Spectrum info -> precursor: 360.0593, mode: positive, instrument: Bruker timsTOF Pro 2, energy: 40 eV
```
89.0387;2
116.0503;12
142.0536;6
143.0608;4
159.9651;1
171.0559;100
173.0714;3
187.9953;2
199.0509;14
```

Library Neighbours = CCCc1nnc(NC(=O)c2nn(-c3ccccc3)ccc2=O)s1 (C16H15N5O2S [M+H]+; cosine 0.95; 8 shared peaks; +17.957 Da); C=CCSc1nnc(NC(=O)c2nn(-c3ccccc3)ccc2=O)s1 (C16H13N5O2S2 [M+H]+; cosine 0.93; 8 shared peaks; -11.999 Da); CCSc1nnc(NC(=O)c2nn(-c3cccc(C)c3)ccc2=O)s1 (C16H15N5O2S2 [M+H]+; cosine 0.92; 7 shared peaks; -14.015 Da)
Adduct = [M+H]+
Neutral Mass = 359.0511
Formula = C15H13N5O2S2
Groups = amide, thioether, benzene ring
Smiles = CCSc1nnc(NC(=O)c2nn(-c3ccccc3)ccc2=O)s1
